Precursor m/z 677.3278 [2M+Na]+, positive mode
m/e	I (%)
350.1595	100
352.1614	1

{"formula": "C17H21N5O2", "fragments": "350.1595 C17H21N5NaO2+", "rdbe": "10", "instrument": "Bruker timsTOF Pro 2", "collision_energy": "40 eV", "ccs": "247.7"}
